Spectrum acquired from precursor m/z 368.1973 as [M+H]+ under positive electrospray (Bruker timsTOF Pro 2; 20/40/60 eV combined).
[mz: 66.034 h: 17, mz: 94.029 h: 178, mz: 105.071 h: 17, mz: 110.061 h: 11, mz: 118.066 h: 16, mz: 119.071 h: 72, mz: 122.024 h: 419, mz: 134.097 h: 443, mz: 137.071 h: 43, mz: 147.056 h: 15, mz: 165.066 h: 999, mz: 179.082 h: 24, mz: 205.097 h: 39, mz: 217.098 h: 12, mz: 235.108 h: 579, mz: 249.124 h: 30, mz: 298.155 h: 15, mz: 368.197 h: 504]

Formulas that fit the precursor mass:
C21H25N3O3 (+1.2 ppm), C19H27F2N3S (+1.8 ppm), C17H29F3NO2P (+3.3 ppm), C12H30N7O2PS (-5.2 ppm), C18H35Cl2NS (+9.0 ppm); 49 CHNOPSFCl formulas within 10 ppm
State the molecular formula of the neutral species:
C21H25N3O3
Fragment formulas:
235.108 C12H15N2O3+, 165.066 C8H9N2O2+, 134.097 C9H12N+
Can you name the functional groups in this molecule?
amide, tertiary amine, benzene ring, pyridine, piperazine
Structure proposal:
CN1CCN(C(=O)c2ccnc(OC3CCOC3)c2)C(c2ccccc2)C1
